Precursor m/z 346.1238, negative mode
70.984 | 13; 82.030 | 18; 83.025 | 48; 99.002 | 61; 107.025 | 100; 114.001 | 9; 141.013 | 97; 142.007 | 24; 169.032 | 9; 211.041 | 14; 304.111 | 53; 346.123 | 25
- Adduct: [M-H]-
- What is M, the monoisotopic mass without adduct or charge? 347.1304
- Candidate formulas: C13H24ClF2NO5 (-0.1 ppm), C17H21N3O3S (+2.1 ppm), C15H23FNO5P (+3.7 ppm), C10H21F3N5O3P (-6.7 ppm), C10H26N3O6PS (+8.9 ppm); 72 CHNOPSFCl formulas within 10 ppm
- Molecular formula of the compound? C17H21N3O3S
- Peak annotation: 304.111 C15H18N3O2S-, 142.007 C4H4N3OS-, 141.013 C5H5N2OS-, 99.002 C3H3N2S-, 82.030 C4H4NO-
- Structure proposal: C(=O)(NC(C)CCc1ccc(OC)cc1)c1csc(NC(C)=O)n1
- MS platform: Bruker timsTOF Pro 2
- CE: 40 eV
- Collision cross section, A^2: 183.9
